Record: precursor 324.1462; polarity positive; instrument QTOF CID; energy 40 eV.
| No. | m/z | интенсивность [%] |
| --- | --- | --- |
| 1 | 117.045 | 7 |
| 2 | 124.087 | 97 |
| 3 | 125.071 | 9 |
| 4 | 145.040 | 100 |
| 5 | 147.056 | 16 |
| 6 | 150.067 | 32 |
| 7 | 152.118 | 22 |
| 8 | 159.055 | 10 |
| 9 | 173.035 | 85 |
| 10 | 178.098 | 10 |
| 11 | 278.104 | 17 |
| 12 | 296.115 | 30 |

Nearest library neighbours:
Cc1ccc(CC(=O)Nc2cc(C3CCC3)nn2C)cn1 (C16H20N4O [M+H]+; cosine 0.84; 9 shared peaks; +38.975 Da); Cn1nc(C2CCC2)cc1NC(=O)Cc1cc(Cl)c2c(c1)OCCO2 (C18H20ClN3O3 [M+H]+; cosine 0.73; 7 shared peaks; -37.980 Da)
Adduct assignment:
[M+H]+
Neutral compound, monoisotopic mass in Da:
323.1382
Which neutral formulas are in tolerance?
C11H22ClF4N3O (+0.5 ppm), C17H17N5O2 (+2.2 ppm), C9H18F5N5O2 (+2.7 ppm), C12H18ClN9 (+4.8 ppm), C14H27ClNO3P (-8.6 ppm); 35 CHNOPSFCl formulas within 10 ppm
What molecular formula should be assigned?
C17H17N5O2
What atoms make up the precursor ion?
C17H18N5O2+
Anyone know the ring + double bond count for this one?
12
functional_groups:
amide; benzene ring; pyrazole
Translate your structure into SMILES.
c1ccc2[nH]nc(C(=O)Nc3cc(C4CCC4)nn3C)c(=O)c2c1
